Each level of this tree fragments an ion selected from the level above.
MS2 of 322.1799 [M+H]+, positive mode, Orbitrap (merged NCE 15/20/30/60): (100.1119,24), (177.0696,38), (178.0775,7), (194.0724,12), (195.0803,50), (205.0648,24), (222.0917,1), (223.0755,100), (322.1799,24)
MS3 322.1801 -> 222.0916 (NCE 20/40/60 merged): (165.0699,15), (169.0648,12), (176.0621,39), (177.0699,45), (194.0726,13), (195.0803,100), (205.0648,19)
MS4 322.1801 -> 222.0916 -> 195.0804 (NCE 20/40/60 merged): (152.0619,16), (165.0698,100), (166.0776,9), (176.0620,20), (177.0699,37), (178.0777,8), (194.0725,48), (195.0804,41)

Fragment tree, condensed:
C21H24NO2+ -(C6H12O)-> C15H12NO+ -(CHN)-> C14H11O+
{"formula": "C21H23NO2", "smiles": "N1(C2CCCCC2)C(=O)c2ccccc2C1(O)Cc1ccccc1"}
